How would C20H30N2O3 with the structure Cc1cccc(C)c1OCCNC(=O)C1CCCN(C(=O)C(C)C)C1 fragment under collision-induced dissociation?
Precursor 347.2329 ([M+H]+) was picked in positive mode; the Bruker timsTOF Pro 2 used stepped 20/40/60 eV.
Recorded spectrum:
ABUNDANT, over 30% at m/z 112.0764 [C6H10NO+], 225.1608 [C12H21N2O2+], 277.1921 [C16H25N2O2+], 347.2336 [C20H31N2O3+].
LESS ABUNDANT, 5 to 30% at m/z 84.0813 [C5H10N+], 138.0920 [C8H12NO+], 154.1234 [C9H16NO+], 182.1184 [C10H16NO2+], 259.1816 [C16H23N2O+], 329.2230 [C20H29N2O2+].
LOW ABUNDANCE, up to 5% at m/z 105.0707 [C8H9+], 126.0920 [C7H12NO+], 137.1081 [C8H13N2+], 138.1157 [C8H14N2+], 149.0971 [C10H13O+], 155.1194 [C8H15N2O+], 166.1235 [C10H16NO+], 248.1652 [C15H22NO2+].
